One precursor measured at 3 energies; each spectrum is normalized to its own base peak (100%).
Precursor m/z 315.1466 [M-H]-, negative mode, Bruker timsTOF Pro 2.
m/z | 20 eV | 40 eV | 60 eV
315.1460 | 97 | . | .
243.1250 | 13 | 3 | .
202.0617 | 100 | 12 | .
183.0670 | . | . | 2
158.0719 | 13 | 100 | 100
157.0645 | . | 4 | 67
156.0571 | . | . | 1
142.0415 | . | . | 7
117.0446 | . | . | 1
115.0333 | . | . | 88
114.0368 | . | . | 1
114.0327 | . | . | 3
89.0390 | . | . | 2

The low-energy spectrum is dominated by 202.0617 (C10H8N3O2-), the high-energy spectrum by 158.0719 (C9H8N3-).
1. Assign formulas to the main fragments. 243.1250 C13H15N4O-, 202.0617 C10H8N3O2-, 158.0719 C9H8N3-
2. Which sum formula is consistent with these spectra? C16H20N4O3
3. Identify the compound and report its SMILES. Cc1nc(-c2cccc(C(=O)OC(C)C(=O)NC(C)C)c2)n[nH]1
4. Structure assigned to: 1-[(propan-2-yl)carbamoyl]ethyl 3-(5-methyl-1H-1,2,4-triazol-3-yl)benzoate
